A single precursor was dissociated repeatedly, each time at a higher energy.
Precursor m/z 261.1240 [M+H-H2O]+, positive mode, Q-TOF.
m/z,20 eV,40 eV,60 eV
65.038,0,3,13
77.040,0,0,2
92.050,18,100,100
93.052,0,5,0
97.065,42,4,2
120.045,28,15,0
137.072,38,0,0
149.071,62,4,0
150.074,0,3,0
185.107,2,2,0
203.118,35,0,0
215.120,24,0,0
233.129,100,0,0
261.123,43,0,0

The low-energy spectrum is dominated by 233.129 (C13H17N2O2+), the high-energy spectrum by 92.050 (C6H6N+).
{"fragments": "233.129 C13H17N2O2+; 215.120 C13H15N2O+; 203.118 C12H15N2O+; 149.071 C8H9N2O+; 137.072 C7H9N2O+; 120.045 C7H6NO+; 97.065 C6H9O+; 92.050 C6H6N+", "formula": "C14H18N2O4", "smiles": "Cc1cccc(C(=O)NCC2(C(=O)O)CCOCC2)n1"}
